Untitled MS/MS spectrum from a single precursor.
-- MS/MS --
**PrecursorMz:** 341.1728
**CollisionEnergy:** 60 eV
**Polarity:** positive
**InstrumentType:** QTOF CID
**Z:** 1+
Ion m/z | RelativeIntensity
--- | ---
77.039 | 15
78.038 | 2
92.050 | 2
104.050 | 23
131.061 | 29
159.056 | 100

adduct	[M+H]+
formula	C17H20N6O2
smiles	COC1CN(C(=O)c2cnn3ccc(C)cc23)CC1c1cn(C)nn1
